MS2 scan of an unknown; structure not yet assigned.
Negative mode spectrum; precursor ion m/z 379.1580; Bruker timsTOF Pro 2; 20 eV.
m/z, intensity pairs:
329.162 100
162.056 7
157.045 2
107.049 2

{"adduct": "[M-H]-", "formula": "C18H22F2N4O3", "name": "N-{2-[2-(difluoromethoxy)phenyl]ethyl}-4-(3-methyl-1,2,4-oxadiazol-5-yl)piperidine-1-carboxamide", "smiles": "Cc1noc(C2CCN(C(=O)NCCc3ccccc3OC(F)F)CC2)n1"}
